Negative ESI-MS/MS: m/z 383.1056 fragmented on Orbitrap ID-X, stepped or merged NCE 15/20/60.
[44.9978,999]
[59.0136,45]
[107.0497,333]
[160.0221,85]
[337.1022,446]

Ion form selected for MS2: [M+HCOO]-
Formula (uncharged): C19H18N2O2S
Assign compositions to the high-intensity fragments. 160.0221 C9H6NS-; 107.0497 C7H7O-; 59.0136 C2H3O2-
Determine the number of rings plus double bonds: 12
Inferred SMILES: Cc1ccccc1OCC(=O)NCc1cncc(-c2ccsc2)c1
